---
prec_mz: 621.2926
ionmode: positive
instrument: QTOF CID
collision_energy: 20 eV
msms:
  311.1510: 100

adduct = [2M+H]+
formula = C17H18N4O2
fragments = 311.1510 C17H19N4O2+
